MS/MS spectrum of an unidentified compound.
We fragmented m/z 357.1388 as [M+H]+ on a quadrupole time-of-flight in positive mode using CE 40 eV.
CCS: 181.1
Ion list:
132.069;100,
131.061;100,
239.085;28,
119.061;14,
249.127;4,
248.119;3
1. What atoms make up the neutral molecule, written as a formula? C18H20N4O2S
2. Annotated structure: CN(C)S(=O)(=O)c1ccc2c(c1)N(Cc1cnc3ccccn13)CC2
